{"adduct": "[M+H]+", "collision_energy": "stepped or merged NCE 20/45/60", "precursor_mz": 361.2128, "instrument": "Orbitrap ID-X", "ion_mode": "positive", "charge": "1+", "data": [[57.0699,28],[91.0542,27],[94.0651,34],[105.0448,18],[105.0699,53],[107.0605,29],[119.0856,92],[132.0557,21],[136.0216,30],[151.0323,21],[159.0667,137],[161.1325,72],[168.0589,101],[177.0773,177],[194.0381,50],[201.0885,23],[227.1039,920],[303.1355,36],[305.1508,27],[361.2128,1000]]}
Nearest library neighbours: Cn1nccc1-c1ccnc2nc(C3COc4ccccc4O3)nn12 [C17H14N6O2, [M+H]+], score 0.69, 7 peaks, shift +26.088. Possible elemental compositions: C12H30ClFN6O3 (+0.9 ppm), C21H24N6 (-2.0 ppm), C18H30F2N2OS (+2.3 ppm), C18H33O5P (-2.9 ppm), C19H33ClO4 (-3.4 ppm); 21 CHNOPSFCl formulas within 5 ppm. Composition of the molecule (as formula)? C21H24N6. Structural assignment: CC(C)Cc1ccc(C(C)c2nc3nccc(-c4ccnn4C)n3n2)cc1.
